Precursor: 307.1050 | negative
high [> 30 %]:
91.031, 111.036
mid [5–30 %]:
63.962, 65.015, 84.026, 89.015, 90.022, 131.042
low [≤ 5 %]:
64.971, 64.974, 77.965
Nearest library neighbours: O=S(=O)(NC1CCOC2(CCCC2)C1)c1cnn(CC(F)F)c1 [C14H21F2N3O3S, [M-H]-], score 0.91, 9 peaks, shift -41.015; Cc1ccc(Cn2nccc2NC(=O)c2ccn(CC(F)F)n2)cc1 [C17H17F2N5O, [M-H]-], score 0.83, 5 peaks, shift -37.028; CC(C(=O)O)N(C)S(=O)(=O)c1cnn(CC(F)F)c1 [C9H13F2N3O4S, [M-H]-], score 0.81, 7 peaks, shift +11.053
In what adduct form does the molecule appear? [M-H]-
Elemental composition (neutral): C11H18F2N4O2S
Elemental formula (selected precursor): C11H17F2N4O2S-
Assign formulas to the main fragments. 131.042 C5H5F2N2-, 111.036 C5H4FN2-, 91.031 C5H3N2-
What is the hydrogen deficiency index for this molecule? 4
Give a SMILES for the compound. O=S(=O)(NCCC1CCNC1)c1cnn(CC(F)F)c1
Name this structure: 1-(2,2-difluoroethyl)-N-[2-(pyrrolidin-3-yl)ethyl]-1H-pyrazole-4-sulfonamide
Instrument: Bruker timsTOF Pro 2
CE: 60 eV
CCS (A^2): 171.0
